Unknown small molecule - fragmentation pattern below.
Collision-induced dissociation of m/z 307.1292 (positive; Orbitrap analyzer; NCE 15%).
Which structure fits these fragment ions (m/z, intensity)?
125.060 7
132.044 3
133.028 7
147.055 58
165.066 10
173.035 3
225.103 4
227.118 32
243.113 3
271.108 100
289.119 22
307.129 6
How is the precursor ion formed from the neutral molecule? [M+H]+. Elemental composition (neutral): C15H18N2O5. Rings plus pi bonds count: 8. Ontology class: Benzoic acids and derivatives. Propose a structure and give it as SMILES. O=C(O)CCCCCC(=O)NN=Cc1ccccc1C(=O)O. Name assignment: IDE1.
